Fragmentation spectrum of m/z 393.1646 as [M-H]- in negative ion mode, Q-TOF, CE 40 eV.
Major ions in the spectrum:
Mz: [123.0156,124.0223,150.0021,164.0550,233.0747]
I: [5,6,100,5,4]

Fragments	233.0747 C12H13N2OS-, 164.0550 C9H10NS-, 150.0021 C7H4NOS-, 124.0223 C6H6NS-, 123.0156 C6H5NS-
Formula	C23H26N2O2S
Smiles	C=CCSc1ccccc1NC(=O)C1CCCN(C(=O)c2ccc(C)cc2)C1
Name	1-(4-methylbenzoyl)-N-[2-(prop-2-en-1-ylsulfanyl)phenyl]piperidine-3-carboxamide
